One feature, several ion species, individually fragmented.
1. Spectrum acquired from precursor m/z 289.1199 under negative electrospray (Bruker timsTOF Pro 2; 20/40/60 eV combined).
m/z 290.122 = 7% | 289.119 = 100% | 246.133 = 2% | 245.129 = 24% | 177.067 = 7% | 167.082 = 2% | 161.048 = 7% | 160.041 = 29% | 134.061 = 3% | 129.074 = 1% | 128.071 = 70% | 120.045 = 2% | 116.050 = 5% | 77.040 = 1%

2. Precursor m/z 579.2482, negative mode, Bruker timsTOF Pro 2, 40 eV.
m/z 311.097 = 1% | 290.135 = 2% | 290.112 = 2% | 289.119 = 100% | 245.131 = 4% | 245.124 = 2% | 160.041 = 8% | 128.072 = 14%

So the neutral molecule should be 290.1272 from 289.1199 as [M-H]-, 290.1277 from 579.2482 as [2M-H]-.
formula	C15H18N2O4
fragments	from the [M-H]- precursor, 245.129 C14H17N2O2-; 177.067 C9H9N2O2-; 160.041 C9H6NO2-; 128.071 C6H10NO2-; 116.050 C8H6N-
smiles	O=C(NCC(=O)N1CCC(C(=O)O)CC1)c1ccccc1
